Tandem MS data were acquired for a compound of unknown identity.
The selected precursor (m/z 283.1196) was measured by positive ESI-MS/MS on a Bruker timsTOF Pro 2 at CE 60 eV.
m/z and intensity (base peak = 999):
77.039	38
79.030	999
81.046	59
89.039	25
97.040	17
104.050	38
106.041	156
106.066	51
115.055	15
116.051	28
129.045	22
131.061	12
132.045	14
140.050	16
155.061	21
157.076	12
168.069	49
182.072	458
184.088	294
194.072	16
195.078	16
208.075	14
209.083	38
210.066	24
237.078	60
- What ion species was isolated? [M+H]+
- Provide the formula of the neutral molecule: C15H14N4O2
- Groups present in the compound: carbamate; benzene ring; imidazole; pyrimidine
- 2D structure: CCOC(=O)Nc1c(-c2ccccc2)nc2ncccn12
